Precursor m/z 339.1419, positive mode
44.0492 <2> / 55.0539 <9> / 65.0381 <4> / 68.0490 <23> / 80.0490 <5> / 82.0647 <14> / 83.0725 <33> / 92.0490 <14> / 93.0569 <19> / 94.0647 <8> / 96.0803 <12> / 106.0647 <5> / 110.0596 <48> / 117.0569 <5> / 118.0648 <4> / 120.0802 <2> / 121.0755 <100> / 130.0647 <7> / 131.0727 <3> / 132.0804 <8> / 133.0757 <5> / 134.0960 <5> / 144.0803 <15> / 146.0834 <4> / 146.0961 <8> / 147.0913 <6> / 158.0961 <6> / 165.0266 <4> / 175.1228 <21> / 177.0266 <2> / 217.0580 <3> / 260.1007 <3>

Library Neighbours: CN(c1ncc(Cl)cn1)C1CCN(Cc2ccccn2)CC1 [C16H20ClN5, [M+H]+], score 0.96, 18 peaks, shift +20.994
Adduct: [M+H]+
Neutral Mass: 338.1354
Formula: C16H17F3N4O
Smiles: FC(F)(F)c1ccnc(OC2CCN(Cc3ccccn3)CC2)n1
Instrument: Orbitrap ID-X
Collision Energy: 60% (normalized)
